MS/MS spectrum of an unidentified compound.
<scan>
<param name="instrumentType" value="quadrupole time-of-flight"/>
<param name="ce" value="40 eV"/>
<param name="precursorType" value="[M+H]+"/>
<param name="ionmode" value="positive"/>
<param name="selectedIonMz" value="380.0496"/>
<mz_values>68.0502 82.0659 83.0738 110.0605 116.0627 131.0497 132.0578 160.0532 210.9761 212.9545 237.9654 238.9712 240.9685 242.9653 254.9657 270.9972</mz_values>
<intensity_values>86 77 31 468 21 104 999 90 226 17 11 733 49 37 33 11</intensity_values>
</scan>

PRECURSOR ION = C17H19BrNO4+
FORMULA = C17H18BrNO4
RDBE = 9
SMILES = c1(CC=C)c(C(=O)OC)ccc(Br)c1OCc1c(C)noc1C
